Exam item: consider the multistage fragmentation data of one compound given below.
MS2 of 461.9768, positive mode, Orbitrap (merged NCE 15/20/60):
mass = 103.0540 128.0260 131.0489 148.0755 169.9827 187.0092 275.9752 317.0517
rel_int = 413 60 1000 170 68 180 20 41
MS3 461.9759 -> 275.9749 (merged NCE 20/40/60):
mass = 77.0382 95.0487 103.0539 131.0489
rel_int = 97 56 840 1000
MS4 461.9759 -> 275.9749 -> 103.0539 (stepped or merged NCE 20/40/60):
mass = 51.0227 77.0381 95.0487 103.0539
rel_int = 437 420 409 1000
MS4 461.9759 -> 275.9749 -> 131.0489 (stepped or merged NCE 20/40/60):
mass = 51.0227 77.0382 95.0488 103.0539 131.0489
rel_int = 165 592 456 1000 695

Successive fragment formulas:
C18H16Cl4N3OS+ -(C7H7ClN2S)-> C11H9Cl3NO+ -(C3H2Cl3NO)-> C8H7+
C18H16Cl4N3OS+ -(C7H7ClN2S)-> C11H9Cl3NO+ -(C2H2Cl3N)-> C9H7O+
1. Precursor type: [M+H]+
2. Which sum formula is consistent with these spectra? C18H15Cl4N3OS
3. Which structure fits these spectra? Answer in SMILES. O=C(C=Cc1ccccc1)NC(NC(=S)Nc1ccc(Cl)cc1)C(Cl)(Cl)Cl
